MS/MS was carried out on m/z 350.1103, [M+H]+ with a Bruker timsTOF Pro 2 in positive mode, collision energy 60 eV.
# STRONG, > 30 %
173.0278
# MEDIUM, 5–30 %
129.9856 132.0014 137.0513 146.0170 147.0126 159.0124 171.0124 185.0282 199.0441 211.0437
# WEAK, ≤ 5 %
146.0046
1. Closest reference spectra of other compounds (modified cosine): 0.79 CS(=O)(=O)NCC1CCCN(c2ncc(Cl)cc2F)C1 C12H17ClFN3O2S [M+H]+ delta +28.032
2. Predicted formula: C14H21ClFN3O2S
3. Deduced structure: CC(C)S(=O)(=O)NCC1CCCN(c2ncc(Cl)cc2F)C1
